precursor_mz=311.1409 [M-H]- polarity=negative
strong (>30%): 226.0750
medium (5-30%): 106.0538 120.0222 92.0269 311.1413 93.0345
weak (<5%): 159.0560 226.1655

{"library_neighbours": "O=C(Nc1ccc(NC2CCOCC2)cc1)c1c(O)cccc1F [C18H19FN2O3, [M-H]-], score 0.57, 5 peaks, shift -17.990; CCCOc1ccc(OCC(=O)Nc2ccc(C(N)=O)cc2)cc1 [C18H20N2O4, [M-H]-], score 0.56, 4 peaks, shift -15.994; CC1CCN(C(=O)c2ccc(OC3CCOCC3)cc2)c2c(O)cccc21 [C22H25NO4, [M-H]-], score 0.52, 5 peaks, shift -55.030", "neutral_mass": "312.1474", "candidate_formulas": "C18H20N2O3 (+2.5 ppm), C15H27ClF2S (-2.7 ppm), C9H25N6O2PS (-5.0 ppm), C13H29ClN2S2 (+6.8 ppm); 36 CHNOPSFCl formulas within 10 ppm", "formula": "C18H20N2O3", "fragments": "226.0750 C13H10N2O2-; 120.0222 C7H4O2-; 106.0538 C6H6N2-; 93.0345 C6H5O-; 92.0269 C6H4O-", "groups": "amide; phenol; aniline nitrogen; benzene ring", "name": "2-hydroxy-N-{4-[(oxan-4-yl)amino]phenyl}benzamide", "smiles": "O=C(Nc1ccc(NC2CCOCC2)cc1)c1ccccc1O", "instrument": "Bruker timsTOF Pro 2", "collision_energy": "40 eV", "ccs": "184.0"}
